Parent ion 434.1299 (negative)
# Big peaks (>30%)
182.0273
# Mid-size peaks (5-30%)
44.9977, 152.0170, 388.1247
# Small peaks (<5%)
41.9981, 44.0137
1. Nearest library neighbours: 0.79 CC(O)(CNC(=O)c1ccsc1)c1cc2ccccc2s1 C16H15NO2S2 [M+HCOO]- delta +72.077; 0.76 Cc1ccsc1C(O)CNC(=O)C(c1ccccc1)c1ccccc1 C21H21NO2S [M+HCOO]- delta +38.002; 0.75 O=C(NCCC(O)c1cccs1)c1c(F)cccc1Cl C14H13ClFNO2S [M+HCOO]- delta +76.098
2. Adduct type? [M+HCOO]-
3. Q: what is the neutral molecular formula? C18H20FN5O2S
4. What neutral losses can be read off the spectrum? CH2O2 (formic acid from the adduct) to 388.1247
5. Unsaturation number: 11
6. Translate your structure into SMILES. Cc1c(NC(=O)NC(CCO)c2cccs2)nnn1Cc1ccccc1F
7. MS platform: Orbitrap ID-X
8. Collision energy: NCE 15
